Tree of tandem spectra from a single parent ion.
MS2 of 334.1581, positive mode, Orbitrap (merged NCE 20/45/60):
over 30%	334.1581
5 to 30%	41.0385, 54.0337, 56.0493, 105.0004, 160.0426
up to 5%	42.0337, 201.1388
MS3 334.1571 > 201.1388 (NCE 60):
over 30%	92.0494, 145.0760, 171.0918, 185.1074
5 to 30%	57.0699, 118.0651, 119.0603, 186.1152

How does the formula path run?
C17H24N3O2S+ -(C4H7NO2S)-> C13H17N2+
1. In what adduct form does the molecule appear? [M+H]+
2. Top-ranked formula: C17H23N3O2S
3. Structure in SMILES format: CC(C)(C)c1nc2ccccc2n1C1CN(S(=O)(=O)C2CC2)C1
4. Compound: 2-tert-butyl-1-[1-(cyclopropanesulfonyl)azetidin-3-yl]-1H-1,3-benzodiazole
